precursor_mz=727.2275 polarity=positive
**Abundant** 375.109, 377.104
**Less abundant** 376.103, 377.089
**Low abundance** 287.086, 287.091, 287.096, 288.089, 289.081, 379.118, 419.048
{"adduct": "[2M+Na]+", "neutral_mass": "352.1190", "formula": "C17H21ClN2O4", "instrument": "Bruker timsTOF Pro 2", "collision_energy": "40 eV", "ccs": "260.9"}
